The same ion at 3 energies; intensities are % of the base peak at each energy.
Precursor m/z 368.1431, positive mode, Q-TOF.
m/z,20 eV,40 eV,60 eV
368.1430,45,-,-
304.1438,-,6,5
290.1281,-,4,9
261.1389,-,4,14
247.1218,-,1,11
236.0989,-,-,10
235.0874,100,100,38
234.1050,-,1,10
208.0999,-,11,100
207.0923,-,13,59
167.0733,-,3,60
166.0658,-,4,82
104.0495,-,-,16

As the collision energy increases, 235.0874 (C15H11N2O+) gives way to 208.0999 (C14H12N2+) as the dominant ion.
What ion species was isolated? [M+H]+. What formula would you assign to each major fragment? 235.0874 C15H11N2O+; 208.0999 C14H12N2+; 207.0923 C14H11N2+. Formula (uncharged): C20H21N3O2S. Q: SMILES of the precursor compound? Cc1nc2cc(C(=O)NCC3(S(C)=O)CC3)ccc2n1-c1ccccc1.
